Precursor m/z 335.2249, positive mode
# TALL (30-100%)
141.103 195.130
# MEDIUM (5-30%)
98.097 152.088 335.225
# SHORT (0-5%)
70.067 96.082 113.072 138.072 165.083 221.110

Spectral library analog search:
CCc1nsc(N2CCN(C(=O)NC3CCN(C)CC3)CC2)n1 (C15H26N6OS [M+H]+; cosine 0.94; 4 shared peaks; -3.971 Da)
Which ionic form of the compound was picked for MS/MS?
[M+H]+
Empirical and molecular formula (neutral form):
C18H27FN4O
Interpreted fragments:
195.130 C11H16FN2+, 152.088 C9H11FN+, 141.103 C7H13N2O+, 98.097 C6H12N+, 96.082 C6H10N+
Which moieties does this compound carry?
tertiary amine, aniline nitrogen, urea, benzene ring, piperidine, piperazine, aryl fluoride
Give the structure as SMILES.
CC1CN(c2ccccc2F)CCN1C(=O)NC1CCN(C)CC1
Which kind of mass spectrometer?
Bruker timsTOF Pro 2
Energy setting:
20/40/60 eV combined
CCS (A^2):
186.3
